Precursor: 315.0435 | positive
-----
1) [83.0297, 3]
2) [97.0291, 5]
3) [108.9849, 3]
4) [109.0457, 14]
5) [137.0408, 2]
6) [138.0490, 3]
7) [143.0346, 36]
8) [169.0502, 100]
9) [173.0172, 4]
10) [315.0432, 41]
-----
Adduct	[M+H]+
Formula	C14H12ClFO5
Diagnostic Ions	109.0457 = fluorobenzyl
Rdbe	8
Smiles	O=c1cc(CO)occ1OCCOc1ccc(Cl)c(F)c1
Name	5-[2-(4-chloro-3-fluorophenoxy)ethoxy]-2-(hydroxymethyl)-4H-pyran-4-one
Instrument	Bruker timsTOF Pro 2
Collision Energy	stepped 20/40/60 eV
Ccs	169.1
